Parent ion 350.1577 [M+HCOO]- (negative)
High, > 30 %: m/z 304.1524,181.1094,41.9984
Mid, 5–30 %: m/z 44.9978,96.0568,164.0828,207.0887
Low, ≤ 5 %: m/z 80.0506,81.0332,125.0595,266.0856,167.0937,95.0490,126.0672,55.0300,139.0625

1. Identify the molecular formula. C13H19N7O2
2. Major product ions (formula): 304.1524 C13H18N7O2-; 207.0887 C9H11N4O2-; 181.1094 C8H13N4O-; 164.0828 C8H10N3O-; 96.0568 C4H6N3-; 81.0332 C3H3N3-; 80.0506 C5H6N-; 41.9984 CNO-
3. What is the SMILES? COCc1nc2n(n1)CC(NC(=O)Nc1cnn(C)c1)CC2
4. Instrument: Orbitrap ID-X, MSn scans merged into one pseudo-MS2
5. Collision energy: stepped or merged NCE 15/20/40/60
